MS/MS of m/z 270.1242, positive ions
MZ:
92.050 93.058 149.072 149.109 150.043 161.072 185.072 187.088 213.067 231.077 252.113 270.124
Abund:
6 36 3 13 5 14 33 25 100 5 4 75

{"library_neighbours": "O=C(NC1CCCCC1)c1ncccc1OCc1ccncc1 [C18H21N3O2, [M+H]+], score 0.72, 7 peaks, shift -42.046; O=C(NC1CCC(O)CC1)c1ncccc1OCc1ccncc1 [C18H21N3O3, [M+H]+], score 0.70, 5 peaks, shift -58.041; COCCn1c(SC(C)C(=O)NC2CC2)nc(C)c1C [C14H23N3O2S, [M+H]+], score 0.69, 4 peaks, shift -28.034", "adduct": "[M+H]+", "candidate_formulas": "C15H15N3O2 (+1.8 ppm), C10H16ClN7 (+5.0 ppm), C8H20FN5S2 (+9.3 ppm); 19 CHNOPSFCl formulas within 10 ppm", "formula": "C15H15N3O2", "fragments": "213.067 C12H9N2O2+; 187.088 C11H11N2O+; 185.072 C11H9N2O+; 161.072 C9H9N2O+; 150.043 C7H6N2O2+; 149.109 C9H13N2+; 93.058 C6H7N+; 92.050 C6H6N+", "smiles": "O=C(NC1CC1)c1ncccc1OCc1ccncc1", "instrument": "Bruker timsTOF Pro 2", "collision_energy": "20 eV", "ccs": "165.9"}
